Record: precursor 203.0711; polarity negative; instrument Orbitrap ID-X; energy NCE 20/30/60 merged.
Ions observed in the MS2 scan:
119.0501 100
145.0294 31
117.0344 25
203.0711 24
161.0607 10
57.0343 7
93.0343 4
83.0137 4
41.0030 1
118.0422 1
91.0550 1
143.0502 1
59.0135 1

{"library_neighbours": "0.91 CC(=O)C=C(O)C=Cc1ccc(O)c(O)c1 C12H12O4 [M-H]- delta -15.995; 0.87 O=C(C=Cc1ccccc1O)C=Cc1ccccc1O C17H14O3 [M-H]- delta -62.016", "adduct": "[M-H]-", "candidate_formulas": "C10H14F2S (-0.3 ppm), C12H12O3 (-1.3 ppm), C7H13ClN4O (+2.9 ppm), C6H13N4O2P (+3.7 ppm), C5H12N6OS (-4.7 ppm)", "formula": "C12H12O3", "smiles": "CC(=O)C=C(O)C=Cc1ccc(O)cc1", "name": "(3Z,5E)-4-hydroxy-6-(4-hydroxyphenyl)hexa-3,5-dien-2-one"}
